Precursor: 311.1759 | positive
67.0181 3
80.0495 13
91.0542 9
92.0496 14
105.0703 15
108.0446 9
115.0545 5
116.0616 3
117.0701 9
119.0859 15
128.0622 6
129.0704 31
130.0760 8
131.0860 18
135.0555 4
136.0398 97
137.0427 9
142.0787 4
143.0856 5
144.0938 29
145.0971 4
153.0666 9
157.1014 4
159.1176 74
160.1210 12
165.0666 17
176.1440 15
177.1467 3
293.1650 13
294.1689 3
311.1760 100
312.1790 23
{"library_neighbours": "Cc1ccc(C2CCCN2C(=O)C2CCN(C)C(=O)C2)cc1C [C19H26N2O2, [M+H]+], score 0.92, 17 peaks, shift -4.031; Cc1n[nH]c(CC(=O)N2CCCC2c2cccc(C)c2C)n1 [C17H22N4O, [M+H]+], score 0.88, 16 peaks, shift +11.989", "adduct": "[M+H]+", "neutral_mass": "310.1681", "candidate_formulas": "C11H24ClFN6O (+0.7 ppm), C19H22N2O2 (+1.6 ppm), C16H23FN2O3 (-2.1 ppm); 25 CHNOPSFCl formulas within 10 ppm", "formula": "C19H22N2O2", "fragments": "159.1176 C12H15+, 144.0938 C11H12+, 136.0398 C7H6NO2+, 131.0860 C10H11+, 129.0704 C10H9+", "rdbe": "10", "smiles": "Cc1ccc(C)c(C2CCCN2C(=O)c2c[nH]c(C)cc2=O)c1", "instrument": "Bruker timsTOF Pro 2", "collision_energy": "stepped 20/40/60 eV", "ccs": "173.6"}
